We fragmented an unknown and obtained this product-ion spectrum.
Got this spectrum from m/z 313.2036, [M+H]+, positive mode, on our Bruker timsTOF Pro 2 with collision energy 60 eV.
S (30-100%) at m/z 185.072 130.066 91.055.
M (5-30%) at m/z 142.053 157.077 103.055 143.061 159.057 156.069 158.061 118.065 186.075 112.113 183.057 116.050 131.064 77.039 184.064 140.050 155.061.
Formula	C18H24N4O
Name	1-{1-[1-(2-methylphenyl)-1H-pyrazole-4-carbonyl]piperidin-2-yl}ethan-1-amine
Smiles	Cc1ccccc1-n1cc(C(=O)N2CCCCC2C(C)N)cn1
